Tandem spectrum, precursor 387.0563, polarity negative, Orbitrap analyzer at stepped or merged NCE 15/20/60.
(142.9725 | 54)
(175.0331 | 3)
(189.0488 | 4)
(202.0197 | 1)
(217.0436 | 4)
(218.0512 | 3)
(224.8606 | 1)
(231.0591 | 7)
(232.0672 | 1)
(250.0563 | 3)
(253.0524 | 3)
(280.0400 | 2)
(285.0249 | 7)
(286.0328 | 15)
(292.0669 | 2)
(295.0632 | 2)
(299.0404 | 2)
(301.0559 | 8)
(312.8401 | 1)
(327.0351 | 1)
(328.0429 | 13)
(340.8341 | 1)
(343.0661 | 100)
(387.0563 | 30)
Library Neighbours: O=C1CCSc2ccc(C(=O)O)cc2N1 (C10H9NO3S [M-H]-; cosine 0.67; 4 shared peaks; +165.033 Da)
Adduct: [M-H]-
Formula: C19H17ClN2O3S
Fragments: 343.0661 C18H16ClN2OS-; 328.0429 C17H13ClN2OS-; 142.9725 C6H4ClS-
Smiles: CC(=O)Nc1cccc2c1c(Sc1ccc(Cl)cc1)c(C)n2CC(=O)O
